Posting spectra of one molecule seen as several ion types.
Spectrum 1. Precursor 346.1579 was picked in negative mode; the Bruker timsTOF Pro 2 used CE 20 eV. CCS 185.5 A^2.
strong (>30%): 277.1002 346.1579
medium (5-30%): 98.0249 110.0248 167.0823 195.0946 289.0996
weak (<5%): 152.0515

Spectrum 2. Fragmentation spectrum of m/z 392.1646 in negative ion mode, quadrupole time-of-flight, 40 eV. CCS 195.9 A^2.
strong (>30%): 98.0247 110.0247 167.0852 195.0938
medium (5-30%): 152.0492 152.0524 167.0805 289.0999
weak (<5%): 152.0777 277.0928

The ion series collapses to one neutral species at 347.1652 from 346.1579 as [M-H]-; 347.1664 from 392.1646 as [M+HCOO]-.
- Which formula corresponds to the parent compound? C18H22FN3O3
- Can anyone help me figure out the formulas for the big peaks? from the [M-H]- precursor, 289.0996 C15H14FN2O3-; 277.1002 C14H14FN2O3-; 195.0946 C10H12FN2O-; 167.0823 C8H11N2O2-; 98.0249 C4H4NO2-
- Annotated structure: c1(F)cc(C(=O)NCCNC(=O)C2CC(=O)N(C3CC3)C2)ccc1C
